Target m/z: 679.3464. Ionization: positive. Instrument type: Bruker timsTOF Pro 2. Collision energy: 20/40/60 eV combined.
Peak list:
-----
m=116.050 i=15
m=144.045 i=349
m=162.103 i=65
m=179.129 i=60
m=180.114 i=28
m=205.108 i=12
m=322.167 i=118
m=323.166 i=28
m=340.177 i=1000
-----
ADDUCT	[2M+H]+
NEUTRAL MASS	339.1695
PRECURSOR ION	C36H43N10O4+
FRAGMENTS	340.177 C18H22N5O2+; 322.167 C18H20N5O+; 179.129 C9H15N4+; 162.103 C9H12N3+; 144.045 C9H6NO+
FORMULA	C18H21N5O2
RDBE	11
GROUPS	amide, alcohol, pyridine
SMILES	Cn1cnnc1C1CC(O)C(CNC(=O)c2cc3ccccn3c2)C1
